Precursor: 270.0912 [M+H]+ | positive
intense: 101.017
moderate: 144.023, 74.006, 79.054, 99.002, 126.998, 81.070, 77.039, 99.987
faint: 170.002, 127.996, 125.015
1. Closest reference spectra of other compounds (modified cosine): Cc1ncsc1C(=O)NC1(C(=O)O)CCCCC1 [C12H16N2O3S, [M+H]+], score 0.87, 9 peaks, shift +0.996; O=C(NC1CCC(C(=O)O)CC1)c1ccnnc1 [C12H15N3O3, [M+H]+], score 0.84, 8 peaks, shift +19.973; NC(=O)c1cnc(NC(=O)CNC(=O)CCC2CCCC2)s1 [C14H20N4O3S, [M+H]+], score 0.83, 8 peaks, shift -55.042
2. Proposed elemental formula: C11H15N3O3S
3. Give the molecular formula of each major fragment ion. 144.023 C4H6N3OS+; 101.017 C3H5N2S+; 79.054 C6H7+
4. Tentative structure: CC1CC(C(=O)Nc2ncc(C(N)=O)s2)CCO1
5. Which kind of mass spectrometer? Bruker timsTOF Pro 2
6. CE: 60 eV
7. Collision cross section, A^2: 160.6
